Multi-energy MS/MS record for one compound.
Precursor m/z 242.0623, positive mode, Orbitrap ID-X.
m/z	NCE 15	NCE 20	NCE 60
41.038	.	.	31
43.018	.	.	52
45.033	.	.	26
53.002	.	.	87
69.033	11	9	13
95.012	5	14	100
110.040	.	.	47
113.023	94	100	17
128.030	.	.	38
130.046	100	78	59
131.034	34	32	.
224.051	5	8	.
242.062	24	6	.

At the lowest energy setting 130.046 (C6H6F2N+) is the base peak; at the highest, 95.012 (C5H3O2+) is.
ADDUCT: [M+H]+
FORMULA: C11H9F2NO3
SMILES: O=C(O)C1(C(=O)Nc2c(F)cccc2F)CC1
